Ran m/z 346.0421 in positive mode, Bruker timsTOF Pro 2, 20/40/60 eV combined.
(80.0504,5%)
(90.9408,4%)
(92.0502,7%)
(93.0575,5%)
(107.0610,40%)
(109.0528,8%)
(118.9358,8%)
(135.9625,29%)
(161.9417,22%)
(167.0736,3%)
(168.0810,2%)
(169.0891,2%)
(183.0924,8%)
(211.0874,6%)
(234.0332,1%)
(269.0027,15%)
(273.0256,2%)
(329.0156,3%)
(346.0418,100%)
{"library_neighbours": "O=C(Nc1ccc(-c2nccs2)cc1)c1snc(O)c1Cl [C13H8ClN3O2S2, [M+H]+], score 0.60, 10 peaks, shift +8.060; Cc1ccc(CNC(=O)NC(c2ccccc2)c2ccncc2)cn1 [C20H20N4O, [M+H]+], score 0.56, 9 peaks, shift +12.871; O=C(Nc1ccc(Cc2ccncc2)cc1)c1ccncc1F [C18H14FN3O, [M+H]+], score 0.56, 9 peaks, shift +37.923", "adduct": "[M+H]+", "formula": "C16H12ClN3O2S", "smiles": "O=C(Nc1ccc(Nc2ccccc2)cc1)c1snc(O)c1Cl"}
